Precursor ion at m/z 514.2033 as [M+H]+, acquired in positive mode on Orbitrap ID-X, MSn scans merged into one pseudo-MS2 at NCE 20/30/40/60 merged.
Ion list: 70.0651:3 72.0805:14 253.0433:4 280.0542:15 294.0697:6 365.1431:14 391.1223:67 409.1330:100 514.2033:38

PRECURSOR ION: C27H28N7O2S+
FORMULA: C27H27N7O2S
RDBE: 18
GROUPS: amide, tertiary amine, benzene ring, pyridine, thiazole
SMILES: n12c(sc3ccccc31)c(C(=O)NCc1cnc(C)cn1)c(=O)c1ccc(N3CCCN(C)CC3)nc12
